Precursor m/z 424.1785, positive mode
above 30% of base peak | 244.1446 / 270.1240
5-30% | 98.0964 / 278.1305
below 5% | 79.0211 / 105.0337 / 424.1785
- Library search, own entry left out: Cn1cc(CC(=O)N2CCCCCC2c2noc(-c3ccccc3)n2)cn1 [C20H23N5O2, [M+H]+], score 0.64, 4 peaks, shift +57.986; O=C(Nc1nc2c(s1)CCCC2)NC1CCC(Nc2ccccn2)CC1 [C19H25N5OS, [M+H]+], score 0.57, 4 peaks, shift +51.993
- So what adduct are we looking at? [M+H]+
- Which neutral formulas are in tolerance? C15H27F5N3O3P (+0.5 ppm), C22H22FN5O3 (+1.3 ppm), C16H32F3NO4S2 (-3.0 ppm); 72 CHNOPSFCl formulas within 5 ppm
- Deduce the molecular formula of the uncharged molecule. C22H22FN5O3
- Which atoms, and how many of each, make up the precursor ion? C22H23FN5O3+
- Give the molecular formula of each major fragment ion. 278.1305 C14H17FN3O2+; 270.1240 C15H16N3O2+; 244.1446 C14H18N3O+; 98.0964 C6H12N+
- Signature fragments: 105.0337 = benzoyl
- Proposed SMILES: NC(=O)c1cc(NC(=O)N2CCCCCC2c2noc(-c3ccccc3)n2)ccc1F
- Instrument: Orbitrap ID-X
- Energy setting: 15% (normalized)
